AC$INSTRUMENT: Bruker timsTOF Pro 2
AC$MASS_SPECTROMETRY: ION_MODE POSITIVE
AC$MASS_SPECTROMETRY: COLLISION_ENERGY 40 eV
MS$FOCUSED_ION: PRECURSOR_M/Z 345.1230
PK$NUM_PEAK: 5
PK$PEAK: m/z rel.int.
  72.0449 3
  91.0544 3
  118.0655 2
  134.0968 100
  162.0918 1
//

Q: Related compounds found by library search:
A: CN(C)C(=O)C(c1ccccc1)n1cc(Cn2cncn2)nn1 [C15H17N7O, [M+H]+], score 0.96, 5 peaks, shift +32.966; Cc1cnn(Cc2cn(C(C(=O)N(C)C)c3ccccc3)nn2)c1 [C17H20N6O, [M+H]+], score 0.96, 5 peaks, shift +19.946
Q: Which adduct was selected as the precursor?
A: [M+H]+
Q: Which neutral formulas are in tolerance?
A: C13H26ClO6P (+0.5 ppm), C16H17ClN6O (+1.4 ppm), C22H14F2N2 (+9.4 ppm); 81 CHNOPSFCl formulas within 10 ppm
Q: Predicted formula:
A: C16H17ClN6O
Q: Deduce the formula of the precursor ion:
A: C16H18ClN6O+
Q: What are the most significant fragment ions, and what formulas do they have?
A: 134.0968 C9H12N+
Q: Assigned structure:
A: CN(C)C(=O)C(c1ccccc1)n1cc(Cn2cc(Cl)cn2)nn1
